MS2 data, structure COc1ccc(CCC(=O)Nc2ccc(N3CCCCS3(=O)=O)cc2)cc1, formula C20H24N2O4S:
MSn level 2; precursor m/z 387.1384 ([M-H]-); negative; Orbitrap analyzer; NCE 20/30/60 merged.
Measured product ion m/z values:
(63.9618 1.000)
(64.9696 0.312)
(295.1435 0.113)
(321.1598 0.220)
(323.1752 0.357)
(387.1374 0.384)
